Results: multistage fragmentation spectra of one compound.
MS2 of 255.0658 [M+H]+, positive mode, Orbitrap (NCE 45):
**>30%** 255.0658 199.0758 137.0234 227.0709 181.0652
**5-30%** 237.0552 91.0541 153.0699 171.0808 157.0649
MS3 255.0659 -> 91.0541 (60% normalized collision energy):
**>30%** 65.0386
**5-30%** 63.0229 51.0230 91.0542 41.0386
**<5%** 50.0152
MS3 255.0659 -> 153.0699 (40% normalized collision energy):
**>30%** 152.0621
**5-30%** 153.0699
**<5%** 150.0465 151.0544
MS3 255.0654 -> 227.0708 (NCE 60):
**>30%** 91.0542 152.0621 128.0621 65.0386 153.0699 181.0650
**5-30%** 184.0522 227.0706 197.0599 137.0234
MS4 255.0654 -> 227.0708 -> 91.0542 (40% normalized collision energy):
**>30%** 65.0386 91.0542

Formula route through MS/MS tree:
C15H11O4+ -(CO)-> C14H11O3+
1. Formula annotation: C15H10O4
2. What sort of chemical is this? Isoflavonoids / Isoflav-2-enes
3. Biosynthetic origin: Shikimates and Phenylpropanoids > Isoflavonoids > Isoflavones
4. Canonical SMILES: O=c1c(-c2ccc(O)cc2)coc2cc(O)ccc12
5. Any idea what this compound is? daidzein
6. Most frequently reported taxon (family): Fabaceae
